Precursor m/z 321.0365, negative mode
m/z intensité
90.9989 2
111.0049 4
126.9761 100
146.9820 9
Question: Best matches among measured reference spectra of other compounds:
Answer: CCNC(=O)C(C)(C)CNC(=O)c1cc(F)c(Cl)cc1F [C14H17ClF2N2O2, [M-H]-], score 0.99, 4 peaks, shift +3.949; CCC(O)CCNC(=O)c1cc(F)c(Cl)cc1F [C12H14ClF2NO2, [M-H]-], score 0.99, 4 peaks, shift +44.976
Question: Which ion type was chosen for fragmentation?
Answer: [M-H]-
Question: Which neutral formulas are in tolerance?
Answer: C13H16ClFO4S (-1.3 ppm), C14H9ClF2N4O (+1.5 ppm), C14H11F5OS (-4.0 ppm), C8H12Cl2N8O2 (-7.0 ppm), C9H12ClFN6O2S (+7.1 ppm); 102 CHNOPSFCl formulas within 10 ppm
Question: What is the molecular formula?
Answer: C14H9ClF2N4O
Question: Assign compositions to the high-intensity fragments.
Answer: 146.9820 C6H2ClF2-; 126.9761 C6HClF-; 111.0049 C6HF2-
Question: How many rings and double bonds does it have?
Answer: 11
Question: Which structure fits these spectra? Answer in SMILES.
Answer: Cn1[nH]cc2c(=NC(=O)c3cc(F)c(Cl)cc3F)ccnc1-2
Question: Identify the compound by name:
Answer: 4-chloro-2,5-difluoro-N-{1-methyl-1H,2H,4H-pyrazolo[3,4-b]pyridin-4-ylidene}benzamide
Question: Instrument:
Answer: Bruker timsTOF Pro 2
Question: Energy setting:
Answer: 60 eV
Question: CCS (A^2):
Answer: 167.8
